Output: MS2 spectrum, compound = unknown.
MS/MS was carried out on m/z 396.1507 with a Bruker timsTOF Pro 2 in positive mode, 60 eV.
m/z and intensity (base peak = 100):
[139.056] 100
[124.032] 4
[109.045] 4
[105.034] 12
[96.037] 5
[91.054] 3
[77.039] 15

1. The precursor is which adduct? [M+H]+
2. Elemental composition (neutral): C17H22FN5O3S
3. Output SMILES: COc1ccc(CN(C)C(=O)CSc2nnnn2CC2CCCO2)cc1F
